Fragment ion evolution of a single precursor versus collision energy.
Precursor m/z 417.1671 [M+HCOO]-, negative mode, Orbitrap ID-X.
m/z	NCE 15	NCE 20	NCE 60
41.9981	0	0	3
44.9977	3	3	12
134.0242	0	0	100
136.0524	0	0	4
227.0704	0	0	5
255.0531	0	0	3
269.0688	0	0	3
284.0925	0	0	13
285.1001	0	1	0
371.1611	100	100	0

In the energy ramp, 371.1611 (C20H23N2O5-) starts as the base peak and 134.0242 (C7H4NO2-) ends as it.
1. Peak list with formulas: 371.1611 C20H23N2O5-, 284.0925 C16H14NO4-, 134.0242 C7H4NO2-
2. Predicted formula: C20H24N2O5
3. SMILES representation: COc1cc(C(=O)Nc2cccc(OCC(=O)N(C)C)c2)cc(OC)c1C
